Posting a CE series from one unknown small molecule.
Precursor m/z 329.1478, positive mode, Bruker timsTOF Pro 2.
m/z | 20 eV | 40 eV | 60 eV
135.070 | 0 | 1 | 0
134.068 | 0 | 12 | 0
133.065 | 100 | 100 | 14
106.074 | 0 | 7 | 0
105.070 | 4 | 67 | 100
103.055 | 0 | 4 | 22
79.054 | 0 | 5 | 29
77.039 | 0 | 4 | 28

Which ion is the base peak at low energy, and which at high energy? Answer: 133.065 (C9H9O+) and 105.070 (C8H9+), respectively.
ADDUCT: [M+H]+
FORMULA: C16H19F3N2O2
SMILES: C(=O)(c1c(C)cccc1C)N(C)C1CCN(CC(F)(F)F)C1=O
